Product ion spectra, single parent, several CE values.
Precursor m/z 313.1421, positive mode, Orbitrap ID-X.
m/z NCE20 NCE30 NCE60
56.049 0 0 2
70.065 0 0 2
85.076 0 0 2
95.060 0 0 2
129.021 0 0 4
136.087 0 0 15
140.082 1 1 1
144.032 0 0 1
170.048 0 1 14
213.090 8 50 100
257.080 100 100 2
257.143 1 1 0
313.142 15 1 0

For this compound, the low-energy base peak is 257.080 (C10H14ClN4O2+) and the high-energy base peak is 213.090 (C9H14ClN4+).
Q: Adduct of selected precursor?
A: [M+H]+
Q: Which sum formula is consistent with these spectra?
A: C14H21ClN4O2
Q: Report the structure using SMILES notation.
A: Cc1nc(Cl)cc(N2CCN(C(=O)OC(C)(C)C)CC2)n1
